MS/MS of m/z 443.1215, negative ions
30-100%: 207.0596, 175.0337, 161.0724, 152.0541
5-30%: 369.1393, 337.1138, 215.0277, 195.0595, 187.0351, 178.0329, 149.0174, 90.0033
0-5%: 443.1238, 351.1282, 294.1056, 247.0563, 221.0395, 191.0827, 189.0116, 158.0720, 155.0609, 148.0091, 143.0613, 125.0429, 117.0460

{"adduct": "[M-H]-", "neutral_mass": "444.1290", "formula": "C21H24N4O3S2", "fragments": "207.0596 C10H11N2OS-, 178.0329 C9H8NOS-, 175.0337 C9H7N2S-, 161.0724 C9H9N2O-, 152.0541 C8H10NS-", "smiles": "COCCn1c(SCC(=O)Nc2sc3c(c2C(N)=O)CCCC3)nc2ccccc21", "instrument": "Bruker timsTOF Pro 2", "collision_energy": "40 eV", "ccs": "200.0"}
